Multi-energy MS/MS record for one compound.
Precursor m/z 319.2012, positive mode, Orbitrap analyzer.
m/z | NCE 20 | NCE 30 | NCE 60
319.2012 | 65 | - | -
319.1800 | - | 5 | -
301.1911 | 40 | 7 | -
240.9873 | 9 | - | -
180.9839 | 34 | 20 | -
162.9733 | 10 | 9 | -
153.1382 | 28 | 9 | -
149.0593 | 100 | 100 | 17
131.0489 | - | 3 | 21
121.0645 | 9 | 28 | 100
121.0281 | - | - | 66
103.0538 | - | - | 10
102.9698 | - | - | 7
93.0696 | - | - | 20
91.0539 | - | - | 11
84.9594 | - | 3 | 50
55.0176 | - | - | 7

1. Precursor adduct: [M+H]+
2. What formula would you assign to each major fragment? 301.1911 C18H25N2O2+; 149.0593 C9H9O2+; 131.0489 C9H7O+; 121.0281 C7H5O2+; 93.0696 C7H9+; 91.0539 C7H7+
3. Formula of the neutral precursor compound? C18H26N2O3
4. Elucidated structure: CC(C)(C)OC(=O)N1CCC(C(=O)NCc2ccccc2)CC1
5. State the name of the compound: N-BENZYL 1-BOC-PIPERIDINE-4-CARBOXAMIDE
